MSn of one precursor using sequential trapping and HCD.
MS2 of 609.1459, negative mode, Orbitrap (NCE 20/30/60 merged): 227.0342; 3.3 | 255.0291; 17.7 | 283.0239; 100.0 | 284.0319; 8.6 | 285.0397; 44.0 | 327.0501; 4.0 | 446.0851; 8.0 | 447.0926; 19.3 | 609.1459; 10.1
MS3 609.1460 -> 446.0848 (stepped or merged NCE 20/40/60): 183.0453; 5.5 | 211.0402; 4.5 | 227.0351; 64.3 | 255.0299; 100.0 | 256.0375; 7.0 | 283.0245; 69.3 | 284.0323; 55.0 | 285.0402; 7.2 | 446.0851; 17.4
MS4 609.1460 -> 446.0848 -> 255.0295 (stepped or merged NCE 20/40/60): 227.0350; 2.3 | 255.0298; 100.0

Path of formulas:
C27H29O16- -(C6H11O5)-> C21H18O11- -(C7H11O6)-> C14H7O5-
1. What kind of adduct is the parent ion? [M-H]-
2. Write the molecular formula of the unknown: C27H30O16
3. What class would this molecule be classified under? Flavonoids
4. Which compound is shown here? Kaempferol 3,7-diglucoside
5. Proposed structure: O=c1c(OC2OC(CO)C(O)C(O)C2O)c(-c2ccc(O)cc2)oc2cc(OC3OC(CO)C(O)C(O)C3O)cc(O)c12
